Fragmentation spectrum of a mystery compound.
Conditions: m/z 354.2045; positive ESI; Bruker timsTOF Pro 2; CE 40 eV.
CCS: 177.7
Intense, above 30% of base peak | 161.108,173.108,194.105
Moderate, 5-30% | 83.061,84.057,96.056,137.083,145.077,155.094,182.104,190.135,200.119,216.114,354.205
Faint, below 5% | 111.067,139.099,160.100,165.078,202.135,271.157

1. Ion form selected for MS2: [M+H]+
2. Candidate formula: C18H23N7O
3. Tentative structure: CCn1c(CCNC(=O)C2Cn3c(C)nnc3CN2)nc2ccccc21
